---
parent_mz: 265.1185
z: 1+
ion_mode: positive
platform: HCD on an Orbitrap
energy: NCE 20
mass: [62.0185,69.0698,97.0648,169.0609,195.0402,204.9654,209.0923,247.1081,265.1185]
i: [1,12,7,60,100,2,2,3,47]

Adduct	[M+H]+
Candidate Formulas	C13H16N2O4 (+0.8 ppm), C13H22ClFS (-1.0 ppm), C11H18F2N2OS (+1.6 ppm), C10H17FN2O5 (-3.5 ppm), C14H12N6 (-4.2 ppm); 7 CHNOPSFCl formulas within 5 ppm
Formula	C13H16N2O4
Fragments	247.1081 C13H15N2O3+; 195.0402 C8H7N2O4+; 169.0609 C7H9N2O3+; 97.0648 C6H9O+; 69.0698 C5H9+
Smiles	c1(O)cc(C(=O)OC)cnc1NC(=O)C(C)C1CC1
